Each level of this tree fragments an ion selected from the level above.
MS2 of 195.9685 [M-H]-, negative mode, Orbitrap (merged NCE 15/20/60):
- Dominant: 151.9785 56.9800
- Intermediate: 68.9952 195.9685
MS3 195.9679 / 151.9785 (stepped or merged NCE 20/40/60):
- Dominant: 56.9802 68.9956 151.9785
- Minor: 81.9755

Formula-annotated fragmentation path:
C5HF3NO2S-, minus CO2 gives C4HF3NS-
- Proposed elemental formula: C5H2F3NO2S
- Structure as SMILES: O=C(O)c1csc(C(F)(F)F)n1
